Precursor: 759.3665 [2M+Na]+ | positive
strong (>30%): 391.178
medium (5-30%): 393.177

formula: C17H28N4O3S
instrument: Bruker timsTOF Pro 2
collision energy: 60 eV
ccs: 271.4
